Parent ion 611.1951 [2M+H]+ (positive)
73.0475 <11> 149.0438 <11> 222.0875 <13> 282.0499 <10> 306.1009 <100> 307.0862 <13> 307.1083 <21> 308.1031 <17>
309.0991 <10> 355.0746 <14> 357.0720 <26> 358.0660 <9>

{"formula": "C15H16ClN3O2", "fragments": "306.1009 C15H17ClN3O2+", "smiles": "CN(C)Cc1cc(NC(=O)c2cc[nH]c(=O)c2)ccc1Cl", "instrument": "Bruker timsTOF Pro 2", "collision_energy": "stepped 20/40/60 eV", "ccs": "227.1"}
